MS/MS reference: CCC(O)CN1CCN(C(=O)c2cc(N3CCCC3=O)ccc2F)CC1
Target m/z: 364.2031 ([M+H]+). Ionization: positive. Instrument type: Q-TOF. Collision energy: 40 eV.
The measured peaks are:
low abundance at m/z 150.0359 205.0781 303.1507 304.1471 321.1622 346.1938.
less abundant at m/z 178.0674 249.1042 275.1202.
abundant at m/z 206.0619.
Ion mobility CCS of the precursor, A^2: 185.5
